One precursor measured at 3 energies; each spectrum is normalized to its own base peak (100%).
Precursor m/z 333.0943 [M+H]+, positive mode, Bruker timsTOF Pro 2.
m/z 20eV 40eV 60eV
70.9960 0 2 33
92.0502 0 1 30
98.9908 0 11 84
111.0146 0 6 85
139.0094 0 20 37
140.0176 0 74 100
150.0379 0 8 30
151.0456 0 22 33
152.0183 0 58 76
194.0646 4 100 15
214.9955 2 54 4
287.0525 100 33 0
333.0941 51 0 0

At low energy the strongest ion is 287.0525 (C11H15N2O3S2+), but at high energy 140.0176 (C6H6NOS+) outgrows it.
Fragments	287.0525 C11H15N2O3S2+, 214.9955 C7H7N2O2S2+, 151.0456 C8H9NS+, 150.0379 C8H8NS+, 140.0176 C6H6NOS+, 139.0094 C6H5NOS+, 111.0146 C5H5NS+, 98.9908 C4H3OS+
Formula	C13H20N2O4S2
Smiles	CCOC(=O)c1nc(CCNS(=O)(=O)C2(C)CC2)sc1C
